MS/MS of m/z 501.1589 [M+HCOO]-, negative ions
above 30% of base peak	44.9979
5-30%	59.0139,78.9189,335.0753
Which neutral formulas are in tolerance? C25H28O6S (+0.1 ppm), C17H27ClF6N2O3 (-1.6 ppm), C16H22F2N10O2S (-2.0 ppm), C15H27Cl2F5N6 (+2.8 ppm), C14H31ClF2N4O6S (-3.1 ppm); 135 CHNOPSFCl formulas within 5 ppm
Identify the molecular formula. C25H28O6S
Structure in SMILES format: COC1(c2ccc(C)c(Cc3ccc(-c4ccccc4)s3)c2)OC(CO)C(O)C(O)C1O
MS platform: Orbitrap ID-X
Collision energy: NCE 60%
